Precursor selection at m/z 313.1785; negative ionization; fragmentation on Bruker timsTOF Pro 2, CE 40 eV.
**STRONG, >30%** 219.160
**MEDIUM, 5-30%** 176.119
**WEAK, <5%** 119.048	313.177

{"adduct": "[M-H]-", "neutral_mass": "314.1855", "formula": "C16H22N6O", "precursor_ion": "C16H21N6O-", "groups": "amide; pyrrolidine; imidazole", "name": "5-[(3R,4R)-4-cyclopropyl-1-(1H-imidazole-5-carbonyl)pyrrolidin-3-yl]-3-(propan-2-yl)-1H-1,2,4-triazole", "smiles": "CC(C)c1n[nH]c(C2CN(C(=O)c3cnc[nH]3)CC2C2CC2)n1"}
